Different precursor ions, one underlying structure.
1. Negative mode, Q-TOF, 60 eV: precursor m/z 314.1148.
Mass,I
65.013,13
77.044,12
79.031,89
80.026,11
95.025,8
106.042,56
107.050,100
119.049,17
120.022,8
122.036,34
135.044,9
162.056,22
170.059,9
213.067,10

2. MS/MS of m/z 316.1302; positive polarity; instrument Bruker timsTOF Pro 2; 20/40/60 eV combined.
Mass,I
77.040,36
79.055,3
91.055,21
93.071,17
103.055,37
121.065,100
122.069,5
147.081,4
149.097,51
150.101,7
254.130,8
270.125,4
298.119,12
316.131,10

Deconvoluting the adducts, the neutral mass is 315.1221 from 314.1148 as [M-H]-, 315.1229 from 316.1302 as [M+H]+.
{"formula": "C16H17N3O4", "fragments": "from the [M-H]- precursor, 162.056 C9H8NO2-; 122.036 C5H4N3O-; 107.050 C7H7O-; 106.042 C5H4N3-; 79.031 C4H3N2-", "smiles": "CCOc1cccc(CCNC(=O)c2cnc(C(=O)O)cn2)c1", "name": "5-{[2-(3-ethoxyphenyl)ethyl]carbamoyl}pyrazine-2-carboxylic acid"}
